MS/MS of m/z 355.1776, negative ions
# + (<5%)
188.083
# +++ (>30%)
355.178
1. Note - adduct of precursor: [M-H]-
2. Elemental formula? C19H24N4O3
3. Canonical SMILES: COc1ccccc1-c1cc(NC(=O)C(C(C)C)N2CCCC2=O)n[nH]1
4. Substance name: N-[3-(2-methoxyphenyl)-1H-pyrazol-5-yl]-3-methyl-2-(2-oxopyrrolidin-1-yl)butanamide
5. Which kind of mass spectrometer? Orbitrap ID-X
6. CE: NCE 20%
